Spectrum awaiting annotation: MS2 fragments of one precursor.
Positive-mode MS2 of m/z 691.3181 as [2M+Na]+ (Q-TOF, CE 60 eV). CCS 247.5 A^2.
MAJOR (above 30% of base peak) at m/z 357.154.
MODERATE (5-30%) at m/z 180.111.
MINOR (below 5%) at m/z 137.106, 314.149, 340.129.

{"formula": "C16H22N4O4", "smiles": "NC(=O)NCC1CCCN(C(=O)NCc2ccc3c(c2)OCO3)C1"}
